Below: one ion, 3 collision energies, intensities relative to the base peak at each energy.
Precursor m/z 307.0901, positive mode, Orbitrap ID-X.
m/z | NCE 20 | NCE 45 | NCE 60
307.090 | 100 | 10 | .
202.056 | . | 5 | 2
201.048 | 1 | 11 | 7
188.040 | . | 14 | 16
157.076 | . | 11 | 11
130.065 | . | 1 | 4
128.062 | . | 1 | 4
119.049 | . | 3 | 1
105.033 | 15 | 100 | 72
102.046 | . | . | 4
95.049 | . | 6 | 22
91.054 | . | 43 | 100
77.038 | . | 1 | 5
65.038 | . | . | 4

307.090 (C18H15N2OS+) rules the low-energy spectrum, and 91.054 (C7H7+) rules the high-energy one.
Ionization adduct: [M+H]+
Fragment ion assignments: 201.048 C11H9N2S+; 188.040 C10H8N2S+; 157.076 C10H9N2+; 105.033 C7H5O+; 91.054 C7H7+
What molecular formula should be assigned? C18H14N2OS
Suggested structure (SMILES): O=C(CSc1ccc(-c2ccccc2)nn1)c1ccccc1
